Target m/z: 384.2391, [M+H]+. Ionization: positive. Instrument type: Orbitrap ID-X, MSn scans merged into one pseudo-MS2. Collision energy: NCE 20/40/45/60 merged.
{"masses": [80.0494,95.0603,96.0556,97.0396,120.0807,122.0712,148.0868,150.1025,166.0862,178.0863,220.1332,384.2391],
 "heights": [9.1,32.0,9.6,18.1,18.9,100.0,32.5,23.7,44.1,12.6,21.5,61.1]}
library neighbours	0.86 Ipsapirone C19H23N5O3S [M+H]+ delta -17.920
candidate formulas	C21H37NOS2 (+0.4 ppm), C21H29N5O2 (-0.8 ppm), C16H30ClN9 (+1.4 ppm); 17 CHNOPSFCl formulas within 5 ppm
formula	C21H29N5O2
fragments	166.0862 C9H12NO2+, 150.1025 C8H12N3+, 148.0868 C8H10N3+, 122.0712 C6H8N3+, 95.0603 C5H7N2+
rdbe	10
class	Organoheterocyclic compounds > Diazinanes > Piperazines
name	Tandospirone
smiles	O=C1C2C3CCC(C3)C2C(=O)N1CCCCN1CCN(c2ncccn2)CC1
